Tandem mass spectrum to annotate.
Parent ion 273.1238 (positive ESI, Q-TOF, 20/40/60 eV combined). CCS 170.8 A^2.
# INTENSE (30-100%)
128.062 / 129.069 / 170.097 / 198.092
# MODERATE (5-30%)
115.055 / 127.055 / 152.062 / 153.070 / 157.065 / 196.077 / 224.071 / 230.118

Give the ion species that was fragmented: [M+H]+. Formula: C15H16N2O3. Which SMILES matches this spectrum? c1cccc(C=CC2NC(=O)NC(C)=C2C(=O)OC)c1.
